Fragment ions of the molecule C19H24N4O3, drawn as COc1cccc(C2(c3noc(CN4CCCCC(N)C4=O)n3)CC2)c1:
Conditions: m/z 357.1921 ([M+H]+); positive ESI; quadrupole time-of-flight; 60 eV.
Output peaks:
5-30%: 70.0657 81.0578 115.0558 132.0582 174.0788. >30%: 84.0815 91.0550 96.0819.
CCS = 181.4
